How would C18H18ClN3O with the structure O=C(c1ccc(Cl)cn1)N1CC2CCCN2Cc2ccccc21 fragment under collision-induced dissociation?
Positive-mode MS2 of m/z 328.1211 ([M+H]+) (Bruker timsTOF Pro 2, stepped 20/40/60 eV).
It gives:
M/Z;INTENSITY;Annotation
76.019;0.03;C5H2N+
84.081;0.05;C5H10N+
111.995;0.46;C5H3ClN+
118.066;0.05;C8H8N+
126.011;0.07;
130.066;0.04;C9H8N+
131.073;0.04;C9H9N+
139.990;0.12;C6H3ClNO+
144.081;0.17;C10H10N+
146.087;0.03;
157.088;0.07;C11H11N+
172.112;0.17;C12H14N+
187.123;0.06;C12H15N2+
188.131;0.08;C12H16N2+
209.048;0.04;C10H10ClN2O+
221.048;0.04;C11H10ClN2O+
245.048;0.16;C13H10ClN2O+
259.064;0.10;C14H12ClN2O+
310.111;0.13;C18H17ClN3+
328.121;1.00;C18H19ClN3O+
